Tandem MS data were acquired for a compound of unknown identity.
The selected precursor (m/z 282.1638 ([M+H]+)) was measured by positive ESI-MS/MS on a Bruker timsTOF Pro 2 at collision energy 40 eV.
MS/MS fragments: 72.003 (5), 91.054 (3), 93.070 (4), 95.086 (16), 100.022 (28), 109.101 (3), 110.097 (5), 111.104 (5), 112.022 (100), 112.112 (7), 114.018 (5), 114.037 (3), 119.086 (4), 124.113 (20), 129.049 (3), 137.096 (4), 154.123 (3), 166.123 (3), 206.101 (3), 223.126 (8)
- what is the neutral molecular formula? C14H23N3OS
- Inferred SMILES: Cc1csc(CNC(CC(N)=O)C2CCCCC2)n1
- Compound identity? 3-cyclohexyl-3-{[(4-methyl-1,3-thiazol-2-yl)methyl]amino}propanamide
